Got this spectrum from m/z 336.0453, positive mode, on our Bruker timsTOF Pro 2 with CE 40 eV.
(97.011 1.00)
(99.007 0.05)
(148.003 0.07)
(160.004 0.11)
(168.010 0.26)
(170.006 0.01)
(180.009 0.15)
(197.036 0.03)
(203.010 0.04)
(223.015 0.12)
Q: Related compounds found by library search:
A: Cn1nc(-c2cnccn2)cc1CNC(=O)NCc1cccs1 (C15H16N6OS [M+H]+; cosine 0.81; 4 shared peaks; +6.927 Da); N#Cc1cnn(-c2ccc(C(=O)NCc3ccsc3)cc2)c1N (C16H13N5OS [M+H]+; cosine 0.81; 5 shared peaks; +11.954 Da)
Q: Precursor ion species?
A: [M+H]+
Q: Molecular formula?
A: C12H12F3N3OS2
Q: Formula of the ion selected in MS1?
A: C12H13F3N3OS2+
Q: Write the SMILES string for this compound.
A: c1(CCNC(=O)NCc2cccs2)nc(C(F)(F)F)cs1
